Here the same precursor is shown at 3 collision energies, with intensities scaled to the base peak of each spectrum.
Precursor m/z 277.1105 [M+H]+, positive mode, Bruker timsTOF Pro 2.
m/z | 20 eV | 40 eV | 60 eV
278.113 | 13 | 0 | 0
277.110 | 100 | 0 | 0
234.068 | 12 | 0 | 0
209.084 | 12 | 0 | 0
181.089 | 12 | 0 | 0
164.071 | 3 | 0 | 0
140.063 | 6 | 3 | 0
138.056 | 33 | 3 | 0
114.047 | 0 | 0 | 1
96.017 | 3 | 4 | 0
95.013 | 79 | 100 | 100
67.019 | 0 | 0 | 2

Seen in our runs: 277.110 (C13H14FN4O2+) tops the low-energy scan, 95.013 (C5H3O2+) tops the high-energy scan.
FORMULA	C13H13FN4O2
NAME	5-fluoro-2-[4-(furan-2-carbonyl)piperazin-1-yl]pyrimidine
SMILES	O=C(c1ccco1)N1CCN(c2ncc(F)cn2)CC1
